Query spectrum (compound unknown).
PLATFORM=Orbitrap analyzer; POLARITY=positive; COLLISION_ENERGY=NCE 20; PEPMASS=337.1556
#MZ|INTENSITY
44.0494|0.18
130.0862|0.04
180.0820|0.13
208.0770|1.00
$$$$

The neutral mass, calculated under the [M+H]+ assumption, is 337.1556 - 1.0073 = 336.1483 Da.
Formula: C17H21FN2O4, -0.6 ppm, RDBE 8 (one of 29 candidates at 5 ppm).
Assigned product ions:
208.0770 C11H11FNO2+, loss of C6H11NO2
180.0820 C10H11FNO+, loss of C7H11NO3
130.0862 C6H12NO2+, loss of C11H10FNO2
44.0494 C2H6N+, loss of C15H16FNO4
Cleavage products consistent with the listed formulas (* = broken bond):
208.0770 *C(=O)CN(C)C(=O)Cc1ccccc1F
180.0820 *CN(C)C(=O)Cc1ccccc1F
130.0862 *N1CCCC(C(=O)O)C1
The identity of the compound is CN(CC(=O)N1CCCC(C(=O)O)C1)C(=O)Cc1ccccc1F, formula C17H21FN2O4.
